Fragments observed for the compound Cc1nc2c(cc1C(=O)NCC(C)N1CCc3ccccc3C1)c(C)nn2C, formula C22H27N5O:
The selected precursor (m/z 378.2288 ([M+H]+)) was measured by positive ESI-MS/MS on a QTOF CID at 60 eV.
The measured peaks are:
Big peaks (over 30%): [160.088, 188.082]
Mid-size peaks (5 to 30%): [92.050, 119.061, 120.057, 133.077]
Small peaks (up to 5%): [131.061, 132.068, 144.056, 145.064, 162.103]
